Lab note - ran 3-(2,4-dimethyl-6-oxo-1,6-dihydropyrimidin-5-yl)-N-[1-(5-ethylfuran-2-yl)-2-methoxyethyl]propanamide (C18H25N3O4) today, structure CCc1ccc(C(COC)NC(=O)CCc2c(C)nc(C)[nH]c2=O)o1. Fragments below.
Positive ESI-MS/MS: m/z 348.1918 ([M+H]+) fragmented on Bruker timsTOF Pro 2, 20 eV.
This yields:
123.0812 / 0.06; 153.0917 / 0.57; 179.0825 / 1.00; 196.1090 / 0.19
CCS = 190.2
